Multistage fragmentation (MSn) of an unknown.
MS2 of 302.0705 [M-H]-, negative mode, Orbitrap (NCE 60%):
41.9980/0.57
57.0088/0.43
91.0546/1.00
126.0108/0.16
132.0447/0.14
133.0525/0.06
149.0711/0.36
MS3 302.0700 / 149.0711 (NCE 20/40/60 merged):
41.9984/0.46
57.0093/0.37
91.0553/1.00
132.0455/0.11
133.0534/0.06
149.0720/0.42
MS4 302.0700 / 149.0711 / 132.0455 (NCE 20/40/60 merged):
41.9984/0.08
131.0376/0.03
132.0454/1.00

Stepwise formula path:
C15H13ClN3O2-, minus C7H4ClNO gives C8H9N2O-, minus H3N gives C8H6NO-
1. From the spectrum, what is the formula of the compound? C15H14ClN3O2
2. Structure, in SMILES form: O=C(Cc1ccccc1)NNC(=O)Nc1cccc(Cl)c1
